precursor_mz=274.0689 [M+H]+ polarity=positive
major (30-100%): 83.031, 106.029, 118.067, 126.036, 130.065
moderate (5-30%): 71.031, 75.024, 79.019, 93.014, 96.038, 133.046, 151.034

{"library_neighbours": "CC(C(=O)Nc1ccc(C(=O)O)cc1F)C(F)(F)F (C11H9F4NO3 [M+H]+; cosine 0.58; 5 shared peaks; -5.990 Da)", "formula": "C12H10F3NO3", "groups": "carboxylic acid, amide, benzene ring, aryl fluoride", "smiles": "N(C(=O)C1CC(F)(F)C1)c1ccc(C(=O)O)cc1F", "name": "4-(3,3-difluorocyclobutaneamido)-3-fluorobenzoic acid", "instrument": "Bruker timsTOF Pro 2", "collision_energy": "60 eV", "ccs": "158.4"}
